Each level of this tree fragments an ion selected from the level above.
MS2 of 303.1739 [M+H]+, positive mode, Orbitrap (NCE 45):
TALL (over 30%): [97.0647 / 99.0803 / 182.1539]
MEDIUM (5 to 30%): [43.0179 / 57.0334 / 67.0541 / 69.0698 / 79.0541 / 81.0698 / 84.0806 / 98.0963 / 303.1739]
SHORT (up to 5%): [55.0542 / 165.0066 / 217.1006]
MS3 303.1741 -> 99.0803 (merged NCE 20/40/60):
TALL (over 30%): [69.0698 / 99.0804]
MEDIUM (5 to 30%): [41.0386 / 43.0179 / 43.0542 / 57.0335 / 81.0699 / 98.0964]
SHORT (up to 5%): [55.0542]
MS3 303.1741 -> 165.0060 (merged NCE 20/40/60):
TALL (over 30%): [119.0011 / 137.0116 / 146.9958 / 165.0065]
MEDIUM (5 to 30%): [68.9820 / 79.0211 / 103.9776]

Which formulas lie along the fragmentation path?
C14H27N2O3S+ -(C8H16N2O2S)-> C6H11O+
{"formula": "C14H26N2O3S", "smiles": "O=S(=O)(NC1CCN(CC2CCOCC2)CC1)C1CC1"}
